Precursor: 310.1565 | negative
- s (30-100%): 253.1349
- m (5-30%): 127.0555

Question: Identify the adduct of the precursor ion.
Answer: [M-H]-
Question: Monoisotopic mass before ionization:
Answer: 311.1634
Question: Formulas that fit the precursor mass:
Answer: C18H21N3O2 (+1.3 ppm), C13H22ClN7 (+4.0 ppm), C11H18FN9O (+6.2 ppm), C14H27ClFNO3 (-8.3 ppm), C12H26ClN3O4 (+8.3 ppm); 26 CHNOPSFCl formulas within 10 ppm
Question: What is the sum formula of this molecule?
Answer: C18H21N3O2
Question: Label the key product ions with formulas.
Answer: 253.1349 C16H17N2O-, 127.0555 C10H7-
Question: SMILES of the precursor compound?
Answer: CNC(=O)N1CCCC(NC(=O)c2ccc3ccccc3c2)C1
Question: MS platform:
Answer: Bruker timsTOF Pro 2
Question: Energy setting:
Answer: stepped 20/40/60 eV
Question: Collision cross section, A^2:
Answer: 179.5
